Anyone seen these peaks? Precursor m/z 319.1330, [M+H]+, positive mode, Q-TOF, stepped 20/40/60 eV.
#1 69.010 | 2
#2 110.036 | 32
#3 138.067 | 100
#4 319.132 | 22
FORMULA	C16H19ClN4O
FRAGMENTS	138.067 C6H8N3O+, 110.036 C4H4N3O+
SMILES	CCn1nc(C)c(C(=O)N2CCCCc3cc(Cl)ccc32)n1
